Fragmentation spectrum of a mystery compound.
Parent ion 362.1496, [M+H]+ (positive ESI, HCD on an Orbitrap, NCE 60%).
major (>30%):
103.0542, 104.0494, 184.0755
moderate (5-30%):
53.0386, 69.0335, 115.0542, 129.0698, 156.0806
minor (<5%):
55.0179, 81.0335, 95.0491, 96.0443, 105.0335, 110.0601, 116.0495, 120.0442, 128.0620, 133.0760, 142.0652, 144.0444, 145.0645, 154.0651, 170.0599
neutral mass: 361.1426
precursor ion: C21H20N3O3+
formula: C21H19N3O3
rdbe: 14
smiles: CNC(=O)c1cccc(NC(=O)c2nc(-c3ccccc3)oc2C2CC2)c1
